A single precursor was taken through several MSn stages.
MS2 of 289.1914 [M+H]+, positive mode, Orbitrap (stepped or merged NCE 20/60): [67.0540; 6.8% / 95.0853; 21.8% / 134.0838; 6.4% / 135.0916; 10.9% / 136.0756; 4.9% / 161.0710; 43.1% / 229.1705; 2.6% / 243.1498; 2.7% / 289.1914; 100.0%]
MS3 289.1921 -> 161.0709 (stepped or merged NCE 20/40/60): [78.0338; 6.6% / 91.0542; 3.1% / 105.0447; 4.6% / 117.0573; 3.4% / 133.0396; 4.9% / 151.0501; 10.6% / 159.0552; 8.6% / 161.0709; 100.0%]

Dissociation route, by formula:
C17H25N2O2+ -(C8H16O)-> C9H9N2O+
Question: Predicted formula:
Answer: C17H24N2O2
Question: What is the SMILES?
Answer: COCC1(C(=O)Nc2cnc3c(c2)CCC3)CCCCC1
